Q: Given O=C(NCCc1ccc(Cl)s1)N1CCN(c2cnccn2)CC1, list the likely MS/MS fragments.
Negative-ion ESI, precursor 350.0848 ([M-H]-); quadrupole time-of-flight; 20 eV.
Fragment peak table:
TALL	163.0989 [C8H11N4-]
MEDIUM	94.0411 [C4H4N3-], 314.1093 [C15H16N5OS-]
SHORT	350.0843 [C15H17ClN5OS-]
